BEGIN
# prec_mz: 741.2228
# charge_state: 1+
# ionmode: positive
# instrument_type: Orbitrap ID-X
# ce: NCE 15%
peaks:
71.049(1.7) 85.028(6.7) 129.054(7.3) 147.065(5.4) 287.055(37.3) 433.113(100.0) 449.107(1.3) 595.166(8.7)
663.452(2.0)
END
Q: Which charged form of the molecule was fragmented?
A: [M+H]+
Q: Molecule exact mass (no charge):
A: 740.2164
Q: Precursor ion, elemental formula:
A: C33H41O19+
Q: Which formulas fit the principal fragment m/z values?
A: 595.166 C27H31O15+; 433.113 C21H21O10+; 287.055 C15H11O6+; 147.065 C6H11O4+; 129.054 C6H9O3+; 85.028 C4H5O2+
Q: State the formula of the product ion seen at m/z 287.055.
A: C15H11O6+
Q: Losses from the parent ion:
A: C6H10O4 (an anhydro-deoxyhexose) to 595.166
Q: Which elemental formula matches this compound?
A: C33H40O19
Q: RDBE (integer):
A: 14
Q: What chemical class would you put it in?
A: Phenylpropanoids and polyketides > Flavonoids
Q: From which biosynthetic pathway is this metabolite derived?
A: Shikimates and Phenylpropanoids > Flavonoids
Q: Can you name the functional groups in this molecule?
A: phenol; alcohol; glycoside; benzene ring
Q: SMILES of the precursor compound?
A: C1(O)C(O)C(C)OC(Oc2cc(O)c3c(=O)c(OC4OC(COC5OC(C)C(O)C(O)C5O)C(O)C(O)C4O)c(-c4ccc(O)cc4)oc3c2)C1O
Q: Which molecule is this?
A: Robinin
Q: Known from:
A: Melilotus officinalis, Phaseolus vulgaris, Oxytropis muricata, Melilotus albus, among others
